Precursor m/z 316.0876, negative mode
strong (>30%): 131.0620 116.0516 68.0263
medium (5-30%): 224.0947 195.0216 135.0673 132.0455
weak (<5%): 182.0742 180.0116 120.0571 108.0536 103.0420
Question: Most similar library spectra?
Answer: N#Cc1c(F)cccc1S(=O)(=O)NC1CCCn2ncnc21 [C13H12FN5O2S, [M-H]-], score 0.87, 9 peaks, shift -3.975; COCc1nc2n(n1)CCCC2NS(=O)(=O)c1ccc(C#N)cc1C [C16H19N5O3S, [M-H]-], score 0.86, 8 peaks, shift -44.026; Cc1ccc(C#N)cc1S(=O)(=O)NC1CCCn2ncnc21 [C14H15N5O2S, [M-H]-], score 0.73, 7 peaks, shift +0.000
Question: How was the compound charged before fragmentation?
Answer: [M-H]-
Question: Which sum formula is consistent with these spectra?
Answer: C14H15N5O2S
Question: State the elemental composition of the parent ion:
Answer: C14H14N5O2S-
Question: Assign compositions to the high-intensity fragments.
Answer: 135.0673 C6H7N4-; 116.0516 C8H6N-; 68.0263 C2H2N3-
Question: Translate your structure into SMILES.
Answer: Cc1cccc(S(=O)(=O)NC2CCCn3ncnc32)c1C#N
Question: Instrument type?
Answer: Bruker timsTOF Pro 2
Question: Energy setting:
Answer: 40 eV
Question: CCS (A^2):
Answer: 169.5
